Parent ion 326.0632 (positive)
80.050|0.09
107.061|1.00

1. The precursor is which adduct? [M+H]+
2. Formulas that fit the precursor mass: C12H15Cl2F2N3O (-0.3 ppm), C13H15N3O3S2 (+1.4 ppm), C8H7F4N7O3 (+3.9 ppm), C17H11NO6 (-8.3 ppm), C9H17ClN5O2PS (+9.3 ppm); 81 CHNOPSFCl formulas within 10 ppm
3. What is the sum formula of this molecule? C13H15N3O3S2
4. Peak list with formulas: 107.061 C6H7N2+
5. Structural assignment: CCc1ccc(S(=O)(=O)Nc2ccc(NC(N)=O)cc2)s1
6. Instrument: Bruker timsTOF Pro 2
7. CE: 40 eV
8. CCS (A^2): 185.8
